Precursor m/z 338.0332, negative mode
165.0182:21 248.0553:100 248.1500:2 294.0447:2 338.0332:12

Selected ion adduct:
[M-H]-
Identify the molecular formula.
C15H14FNO3S2
What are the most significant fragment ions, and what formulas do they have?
248.0553 C13H11FNOS-; 165.0182 C9H6FS-
Structure, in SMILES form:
Cc1c(C(=O)NC2(C(=O)O)CCSC2)sc2cccc(F)c12
MS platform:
Bruker timsTOF Pro 2
Collision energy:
20 eV
Collision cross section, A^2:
175.8
